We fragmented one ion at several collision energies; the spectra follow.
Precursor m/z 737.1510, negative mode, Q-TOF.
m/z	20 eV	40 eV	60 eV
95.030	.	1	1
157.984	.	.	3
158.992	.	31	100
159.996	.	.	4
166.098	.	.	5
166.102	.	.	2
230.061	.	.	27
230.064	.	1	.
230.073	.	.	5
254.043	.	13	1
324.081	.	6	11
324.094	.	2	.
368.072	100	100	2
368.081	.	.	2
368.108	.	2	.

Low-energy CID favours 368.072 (C15H15FN3O5S-), whereas high-energy CID favours 158.992 (C6H4FO2S-).
ADDUCT: [2M-H]-
FRAGMENTS: 368.072 C15H15FN3O5S-, 230.061 C8H12N3O3S-, 158.992 C6H4FO2S-
FORMULA: C15H16FN3O5S
SMILES: C1CC(n2ncc(NS(=O)(=O)c3cc(F)cc(C(=O)O)c3)c2C)CO1
NAME: 3-fluoro-5-{[5-methyl-1-(oxolan-3-yl)-1H-pyrazol-4-yl]sulfamoyl}benzoic acid
